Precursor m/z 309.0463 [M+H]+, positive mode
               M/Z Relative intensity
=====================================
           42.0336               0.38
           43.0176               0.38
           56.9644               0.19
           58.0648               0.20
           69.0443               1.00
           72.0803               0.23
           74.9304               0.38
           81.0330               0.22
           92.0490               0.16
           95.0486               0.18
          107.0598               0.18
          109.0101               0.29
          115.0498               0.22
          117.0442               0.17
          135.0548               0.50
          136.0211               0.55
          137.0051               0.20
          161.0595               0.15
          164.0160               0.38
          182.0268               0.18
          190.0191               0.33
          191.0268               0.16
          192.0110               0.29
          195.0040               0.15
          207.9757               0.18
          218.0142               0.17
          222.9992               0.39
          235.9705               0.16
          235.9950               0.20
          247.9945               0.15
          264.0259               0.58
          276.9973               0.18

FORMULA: C12H12N4O2S2
GROUPS: amide, nitrile, thioether, furan
SMILES: Cc1nnc(SCC(=O)Nc2oc(C)c(C)c2C#N)s1
INSTRUMENT: Orbitrap ID-X
COLLISION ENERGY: NCE 60%
